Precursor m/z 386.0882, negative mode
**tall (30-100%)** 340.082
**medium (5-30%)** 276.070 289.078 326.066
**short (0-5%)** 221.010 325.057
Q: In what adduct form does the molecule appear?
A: [M+HCOO]-
Q: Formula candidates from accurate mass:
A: C7H19F3N5O3PS (+0.5 ppm), C16H17F2NO3S (+0.8 ppm), C17H16N3O3P (-8.6 ppm), C10H16FN3O9 (+8.6 ppm); 81 CHNOPSFCl formulas within 10 ppm
Q: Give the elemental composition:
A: C16H17F2NO3S
Q: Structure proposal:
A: COc1cc(C(C)Nc2ccccc2)ccc1S(=O)(=O)C(F)F
Q: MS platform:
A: Bruker timsTOF Pro 2
Q: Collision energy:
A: 20 eV
Q: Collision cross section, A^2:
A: 184.4
